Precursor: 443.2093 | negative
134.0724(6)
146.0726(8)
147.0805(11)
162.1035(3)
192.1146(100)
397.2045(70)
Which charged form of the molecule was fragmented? [M+HCOO]-. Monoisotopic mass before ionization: 398.2118. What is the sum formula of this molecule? C22H27FN4O2. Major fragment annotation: 397.2045 C22H26FN4O2-, 192.1146 C10H14N3O-, 146.0726 C8H8N3-, 134.0724 C7H8N3-. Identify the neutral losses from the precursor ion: CH2O2 (formic acid from the adduct) to 397.2045. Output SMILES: Cc1nc(N2CCOCC2)ccc1NC(=O)NC1(c2ccc(F)cc2)CCCC1. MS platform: Bruker timsTOF Pro 2. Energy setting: 20/40/60 eV combined. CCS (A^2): 216.4.
